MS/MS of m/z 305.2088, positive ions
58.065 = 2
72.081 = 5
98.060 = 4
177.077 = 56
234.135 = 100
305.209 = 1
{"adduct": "[M+H]+", "formula": "C15H24N6O", "precursor_ion": "C15H25N6O+", "smiles": "O=C(NCc1ccnc(N2CCN(C)CC2)n1)N1CCCC1", "instrument": "Orbitrap ID-X", "collision_energy": "NCE 30%"}
